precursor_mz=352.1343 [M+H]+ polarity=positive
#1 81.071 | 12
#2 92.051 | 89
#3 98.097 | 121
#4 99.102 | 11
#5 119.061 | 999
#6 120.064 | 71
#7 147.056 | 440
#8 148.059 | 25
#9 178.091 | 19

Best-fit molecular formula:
C16H21N3O4S
For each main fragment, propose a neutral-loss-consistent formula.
147.056 C8H7N2O+; 119.061 C7H7N2+; 98.097 C6H12N+; 92.051 C6H6N+
Propose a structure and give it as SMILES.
CS(=O)(=O)CC1CCN(C(=O)Cn2c(=O)[nH]c3ccccc32)CC1
What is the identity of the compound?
1-{2-[4-(methanesulfonylmethyl)piperidin-1-yl]-2-oxoethyl}-2,3-dihydro-1H-1,3-benzodiazol-2-one
MS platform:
Bruker timsTOF Pro 2
CE:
60 eV
CCS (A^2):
177.6
